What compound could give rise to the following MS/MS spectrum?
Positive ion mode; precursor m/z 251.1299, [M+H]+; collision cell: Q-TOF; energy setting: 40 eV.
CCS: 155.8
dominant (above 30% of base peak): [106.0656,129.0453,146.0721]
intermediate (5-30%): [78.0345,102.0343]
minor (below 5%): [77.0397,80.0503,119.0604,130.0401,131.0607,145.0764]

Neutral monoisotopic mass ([M+H]+): 251.1299 - 1.0073 = 250.1226 Da
Mass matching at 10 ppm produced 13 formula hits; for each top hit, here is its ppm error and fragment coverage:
C12H15FN4O -1.5 ppm, 100%
C15H14N4 +3.1 ppm, 99%
C11H19FO5 +3.9 ppm, 1%
C14H19ClN2 -4.2 ppm, 42%
C7H18N6O2S +5.7 ppm, 21%
Coverage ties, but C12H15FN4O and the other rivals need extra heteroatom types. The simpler C15H14N4 is right (+3.1 ppm; RDBE 11).
Annotated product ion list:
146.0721 C8H8N3+, loss of C7H7N
129.0453 C8H5N2+, loss of C7H10N2
119.0604 C7H7N2+, loss of C8H8N2
106.0656 C7H8N+, loss of C8H7N3
102.0343 C7H4N+, loss of C8H11N3
78.0345 C5H4N+, loss of C10H11N3
Candidate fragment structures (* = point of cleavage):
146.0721 *Nc1ncnc2ccccc12
129.0453 *c1ncnc2ccccc12
119.0604 *NC(C)c1ccccn1
106.0656 *C(C)c1ccccn1
Note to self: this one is c1cccc(C(C)Nc2ncnc3ccccc23)n1, C15H14N4.
